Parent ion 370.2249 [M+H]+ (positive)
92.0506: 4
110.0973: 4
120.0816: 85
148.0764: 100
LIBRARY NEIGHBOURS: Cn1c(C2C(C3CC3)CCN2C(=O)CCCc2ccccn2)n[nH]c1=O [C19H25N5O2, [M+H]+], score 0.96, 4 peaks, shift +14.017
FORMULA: C20H27N5O2
FRAGMENTS: 148.0764 C9H10NO+, 120.0816 C8H10N+, 110.0973 C7H12N+, 92.0506 C6H6N+
SMILES: CCn1c(C2C(C3CC3)CCN2C(=O)CCCc2ccccn2)n[nH]c1=O
NAME: 3-{3-cyclopropyl-1-[4-(pyridin-2-yl)butanoyl]pyrrolidin-2-yl}-4-ethyl-4,5-dihydro-1H-1,2,4-triazol-5-one
INSTRUMENT: Bruker timsTOF Pro 2
COLLISION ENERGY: 40 eV
CCS: 185.1
